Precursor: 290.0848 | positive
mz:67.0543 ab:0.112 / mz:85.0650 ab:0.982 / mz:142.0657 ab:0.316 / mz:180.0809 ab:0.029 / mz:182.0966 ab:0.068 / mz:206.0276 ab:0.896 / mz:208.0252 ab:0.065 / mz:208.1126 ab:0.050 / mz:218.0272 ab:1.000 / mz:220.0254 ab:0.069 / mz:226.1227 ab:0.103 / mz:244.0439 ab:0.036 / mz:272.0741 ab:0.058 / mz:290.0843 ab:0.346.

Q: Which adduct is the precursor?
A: [M+H]+
Q: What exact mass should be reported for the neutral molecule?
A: 289.0773
Q: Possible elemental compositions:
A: C13H9F2N5O (0.0 ppm), C15H15NO3S (+0.9 ppm), C10H10F3N5O2 (-3.9 ppm); 38 CHNOPSFCl formulas within 10 ppm
Q: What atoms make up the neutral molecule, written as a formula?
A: C15H15NO3S
Q: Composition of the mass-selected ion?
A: C15H16NO3S+
Q: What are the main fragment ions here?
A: 218.0272 C11H8NO2S+, 206.0276 C10H8NO2S+, 142.0657 C10H8N+, 85.0650 C5H9O+, 67.0543 C5H7+
Q: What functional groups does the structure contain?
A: aniline nitrogen, sulfonamide, benzene ring
Q: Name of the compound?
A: 3-[(oxolan-2-yl)methyl]-2lambda6-thia-3-azatricyclo[6.3.1.0,4,12]dodeca-1(12),4,6,8,10-pentaene-2,2-dione
Q: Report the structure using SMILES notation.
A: O=S1(=O)c2cccc3cccc(c23)N1CC1CCCO1
Q: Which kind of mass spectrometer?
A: Bruker timsTOF Pro 2
Q: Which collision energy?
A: 20 eV
Q: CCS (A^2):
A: 158.6
